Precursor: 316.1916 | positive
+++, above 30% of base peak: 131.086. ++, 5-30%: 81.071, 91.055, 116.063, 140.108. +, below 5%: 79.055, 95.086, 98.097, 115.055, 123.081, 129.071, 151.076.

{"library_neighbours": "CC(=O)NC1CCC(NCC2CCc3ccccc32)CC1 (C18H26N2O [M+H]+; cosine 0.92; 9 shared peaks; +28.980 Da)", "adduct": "[M+H]+", "neutral_mass": "315.1834", "formula": "C19H25NO3", "precursor_ion": "C19H26NO3+", "fragments": "140.108 C8H14NO+; 131.086 C10H11+; 81.071 C6H9+", "smiles": "Cc1ccc2c(c1)C(NC(=O)CC1CCC(C(=O)O)CC1)CC2", "name": "4-{[(6-methyl-2,3-dihydro-1H-inden-1-yl)carbamoyl]methyl}cyclohexane-1-carboxylic acid", "instrument": "Bruker timsTOF Pro 2", "collision_energy": "40 eV", "ccs": "179.2"}
